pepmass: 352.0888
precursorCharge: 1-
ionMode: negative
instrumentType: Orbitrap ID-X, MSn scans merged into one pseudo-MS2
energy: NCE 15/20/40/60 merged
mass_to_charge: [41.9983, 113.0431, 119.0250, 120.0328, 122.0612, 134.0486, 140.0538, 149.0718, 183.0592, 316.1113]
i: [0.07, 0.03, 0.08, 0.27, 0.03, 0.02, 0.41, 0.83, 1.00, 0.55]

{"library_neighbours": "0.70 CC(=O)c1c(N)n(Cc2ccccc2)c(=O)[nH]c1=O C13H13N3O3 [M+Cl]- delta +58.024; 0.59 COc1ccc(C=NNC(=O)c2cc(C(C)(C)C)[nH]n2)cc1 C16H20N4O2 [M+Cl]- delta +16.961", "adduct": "[M+Cl]-", "candidate_formulas": "C16H19N3O2S (-1.3 ppm), C14H13F2N7 (-2.1 ppm), C11H22F3N3S2 (-4.2 ppm); 25 CHNOPSFCl formulas within 5 ppm", "formula": "C16H19N3O2S", "diagnostic_ions": "41.9983 = cyanate", "rdbe": "9", "groups": "amide; urea; benzene ring; thiophene", "smiles": "CCc1c(C)sc(NC(=O)Nc2ccc(C)cc2)c1C(N)=O", "name": "4-ethyl-5-methyl-2-[(4-toluidinocarbonyl)amino]thiophene-3-carboxamide"}
